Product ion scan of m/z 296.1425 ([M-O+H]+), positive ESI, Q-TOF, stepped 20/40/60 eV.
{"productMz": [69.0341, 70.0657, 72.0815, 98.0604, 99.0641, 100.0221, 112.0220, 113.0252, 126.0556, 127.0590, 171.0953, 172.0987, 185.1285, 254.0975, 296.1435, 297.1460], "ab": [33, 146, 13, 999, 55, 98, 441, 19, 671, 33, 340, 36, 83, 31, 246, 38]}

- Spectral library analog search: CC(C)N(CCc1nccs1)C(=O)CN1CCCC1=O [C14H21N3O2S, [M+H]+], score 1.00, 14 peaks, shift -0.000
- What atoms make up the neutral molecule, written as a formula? C16H22ClNO3
- Which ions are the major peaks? 254.0975 C13H17ClNO2+; 126.0556 C6H8NO2+; 98.0604 C5H8NO+; 70.0657 C4H8N+; 69.0341 C4H5O+
- Compound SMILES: O=C(O)CC(O)CN1CCCCCC1c1ccc(Cl)cc1
